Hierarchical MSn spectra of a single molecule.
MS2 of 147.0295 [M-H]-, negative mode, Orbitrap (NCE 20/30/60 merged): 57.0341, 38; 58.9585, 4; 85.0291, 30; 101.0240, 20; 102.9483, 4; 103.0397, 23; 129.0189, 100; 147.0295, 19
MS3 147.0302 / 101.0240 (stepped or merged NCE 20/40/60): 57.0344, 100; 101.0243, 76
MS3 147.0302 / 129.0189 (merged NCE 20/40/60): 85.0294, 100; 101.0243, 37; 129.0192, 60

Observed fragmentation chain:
C5H7O5-, minus CH2O2 gives C4H5O3-
C5H7O5-, minus H2O gives C5H5O4-
MolecularFormula:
C5H8O5
What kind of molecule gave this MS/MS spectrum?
Organic acids and derivatives > Hydroxy acids and derivatives > Short-chain hydroxy acids and derivatives
Report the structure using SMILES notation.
O=C(O)CCC(O)C(=O)O
Identity:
(2S)-2-hydroxypentanedioic acid
